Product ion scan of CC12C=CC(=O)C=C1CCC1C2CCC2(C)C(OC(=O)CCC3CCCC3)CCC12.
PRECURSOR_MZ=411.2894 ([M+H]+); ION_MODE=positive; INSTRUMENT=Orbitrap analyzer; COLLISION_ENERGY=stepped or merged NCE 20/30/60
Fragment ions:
55.054 40
69.070 7
79.054 100
81.070 20
91.054 7
93.070 17
97.101 9
105.070 7
107.085 98
121.065 52
125.096 29
135.117 91
147.117 8
149.132 11
173.096 11
269.190 36
